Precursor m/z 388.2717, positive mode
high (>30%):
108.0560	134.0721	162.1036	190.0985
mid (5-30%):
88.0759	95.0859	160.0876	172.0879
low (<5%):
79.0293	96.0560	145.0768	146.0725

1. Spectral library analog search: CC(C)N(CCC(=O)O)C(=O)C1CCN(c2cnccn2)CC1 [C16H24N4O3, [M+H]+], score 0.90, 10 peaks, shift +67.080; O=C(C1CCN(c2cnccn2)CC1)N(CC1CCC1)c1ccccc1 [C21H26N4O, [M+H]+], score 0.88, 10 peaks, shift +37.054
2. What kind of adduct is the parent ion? [M+H]+
3. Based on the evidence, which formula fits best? C21H33N5O2
4. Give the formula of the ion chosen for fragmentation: C21H34N5O2+
5. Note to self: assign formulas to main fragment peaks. 162.1036 C9H12N3+; 134.0721 C7H8N3+; 108.0560 C5H6N3+
6. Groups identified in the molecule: amide, tertiary amine, piperidine, morpholine
7. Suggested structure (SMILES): O=C(NCC1(N2CCOCC2)CCCCC1)C1CCN(c2cnccn2)CC1
8. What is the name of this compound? N-{[1-(morpholin-4-yl)cyclohexyl]methyl}-1-(pyrazin-2-yl)piperidine-4-carboxamide
9. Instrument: Bruker timsTOF Pro 2
10. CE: 60 eV
11. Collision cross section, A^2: 192.3
